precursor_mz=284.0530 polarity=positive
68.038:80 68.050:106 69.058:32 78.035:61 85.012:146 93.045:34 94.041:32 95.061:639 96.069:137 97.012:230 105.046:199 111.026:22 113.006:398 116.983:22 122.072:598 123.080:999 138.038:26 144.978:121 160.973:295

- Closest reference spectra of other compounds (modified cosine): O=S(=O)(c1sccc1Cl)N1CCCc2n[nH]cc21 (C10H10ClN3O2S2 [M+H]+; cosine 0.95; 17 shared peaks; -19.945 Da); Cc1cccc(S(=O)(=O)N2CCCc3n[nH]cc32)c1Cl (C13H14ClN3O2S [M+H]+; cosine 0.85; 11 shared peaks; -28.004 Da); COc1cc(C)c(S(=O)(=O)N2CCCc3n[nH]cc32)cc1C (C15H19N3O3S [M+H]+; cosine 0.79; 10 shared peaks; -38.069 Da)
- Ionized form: [M+H]+
- Determine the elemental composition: C11H13N3O2S2
- Fragment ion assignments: 160.973 C5H5O2S2+; 144.978 C5H5OS2+; 122.072 C6H8N3+; 105.046 C6H5N2+; 97.012 C5H5S+; 96.069 C5H8N2+; 95.061 C5H7N2+; 85.012 C4H5S+
- Can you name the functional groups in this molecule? sulfonamide; thiophene; pyrazole
- In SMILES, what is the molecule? Cc1csc(S(=O)(=O)N2CCCc3n[nH]cc32)c1
- MS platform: Bruker timsTOF Pro 2
- Collision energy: 40 eV
- CCS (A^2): 164.4
